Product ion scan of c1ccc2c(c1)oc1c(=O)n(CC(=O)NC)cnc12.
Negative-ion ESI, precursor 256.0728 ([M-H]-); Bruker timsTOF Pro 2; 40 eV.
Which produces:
(117.0339 | 412)
(118.0287 | 62)
(131.0360 | 45)
(142.0279 | 89)
(171.0564 | 279) [C10H7N2O-]
(185.0349 | 1000) [C10H5N2O2-]
(199.0522 | 64) [C11H7N2O2-]
(199.0645 | 29)
